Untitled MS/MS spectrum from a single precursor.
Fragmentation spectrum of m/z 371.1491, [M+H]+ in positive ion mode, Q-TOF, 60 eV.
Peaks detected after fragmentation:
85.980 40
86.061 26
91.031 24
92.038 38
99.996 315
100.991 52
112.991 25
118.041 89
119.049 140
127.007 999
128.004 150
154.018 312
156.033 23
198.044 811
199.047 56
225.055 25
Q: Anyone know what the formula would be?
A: C16H23ClN4O4
Q: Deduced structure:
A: COC(=O)C(CC(C)C)NC(=O)c1nc(N2CCOCC2)ncc1Cl
